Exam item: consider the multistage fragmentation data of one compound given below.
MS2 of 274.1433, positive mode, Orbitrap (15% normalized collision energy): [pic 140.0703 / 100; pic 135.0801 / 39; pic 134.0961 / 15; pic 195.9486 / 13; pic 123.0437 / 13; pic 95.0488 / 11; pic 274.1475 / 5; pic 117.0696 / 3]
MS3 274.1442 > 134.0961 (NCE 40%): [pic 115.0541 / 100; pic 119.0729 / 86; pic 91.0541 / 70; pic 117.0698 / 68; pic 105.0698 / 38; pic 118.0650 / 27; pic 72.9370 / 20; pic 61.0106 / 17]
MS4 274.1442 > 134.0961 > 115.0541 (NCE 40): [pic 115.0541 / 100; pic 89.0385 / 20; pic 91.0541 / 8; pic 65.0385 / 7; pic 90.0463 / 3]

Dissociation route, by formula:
C16H20NO3+ -(C7H8O3)-> C9H12N+ -(H5N)-> C9H7+
Adduct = [M+H]+
Formula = C16H19NO3
Smiles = Cc1ccc(CC(=O)NC(CO)c2ccccc2C)o1
